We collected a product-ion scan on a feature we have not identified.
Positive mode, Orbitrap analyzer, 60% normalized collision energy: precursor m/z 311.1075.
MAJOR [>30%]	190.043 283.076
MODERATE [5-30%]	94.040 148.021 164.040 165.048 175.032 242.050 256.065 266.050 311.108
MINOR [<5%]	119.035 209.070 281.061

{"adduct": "[M+H]+", "neutral_mass": "310.1001", "fragments": "283.076 C13H11N6S+; 165.048 C8H9N2S+; 164.040 C8H8N2S+", "neutral_losses": "C2H4 (ethylene) to 283.076", "formula": "C15H14N6S", "groups": "aniline nitrogen, benzene ring, imidazole, thiazole, pyrimidine", "smiles": "c1cc(Nc2ncnc3c2ncn3CC)cc2nc(C)sc12"}
